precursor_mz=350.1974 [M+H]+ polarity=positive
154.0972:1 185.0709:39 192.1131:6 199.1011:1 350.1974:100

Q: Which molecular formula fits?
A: C20H23N5O
Q: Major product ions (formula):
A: 192.1131 C10H14N3O+; 185.0709 C11H9N2O+
Q: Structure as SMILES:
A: Cn1nc(-c2ccccc2)cc1C(=O)N1CCC(c2ccnn2C)CC1
Q: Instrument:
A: Orbitrap ID-X
Q: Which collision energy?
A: NCE 20%
